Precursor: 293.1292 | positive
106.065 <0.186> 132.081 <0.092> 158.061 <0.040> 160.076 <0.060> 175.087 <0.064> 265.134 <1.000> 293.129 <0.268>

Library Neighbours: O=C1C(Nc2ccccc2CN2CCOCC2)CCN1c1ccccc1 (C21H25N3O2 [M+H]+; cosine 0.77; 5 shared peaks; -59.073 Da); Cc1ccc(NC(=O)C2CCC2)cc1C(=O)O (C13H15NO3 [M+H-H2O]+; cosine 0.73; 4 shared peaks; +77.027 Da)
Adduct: [M+H-CH3OH]+
Candidate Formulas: C14H23F3N2OS (-0.6 ppm), C19H20N2O3 (+2.3 ppm), C17H22F2N2S (+3.0 ppm), C16H24ClF3O (+4.2 ppm); 42 CHNOPSFCl formulas within 10 ppm
Formula: C19H20N2O3
Smiles: COC(C(=O)NC1CCN(c2ccccc2)C1=O)c1ccccc1
Instrument: Bruker timsTOF Pro 2
Collision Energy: 20 eV
Ccs: 167.6
